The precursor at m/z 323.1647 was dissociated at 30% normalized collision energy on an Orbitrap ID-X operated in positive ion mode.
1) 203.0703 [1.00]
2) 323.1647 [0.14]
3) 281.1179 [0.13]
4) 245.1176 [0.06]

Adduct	[M+H]+
Neutral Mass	322.1569
Formula	C21H22O3
Neutral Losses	C3H6 (propene) to 281.1179; C6H6 (benzene) to 245.1176
Smiles	Cc1c(Cc2ccccc2)c(=O)oc2c(C)c(OC(C)C)ccc12
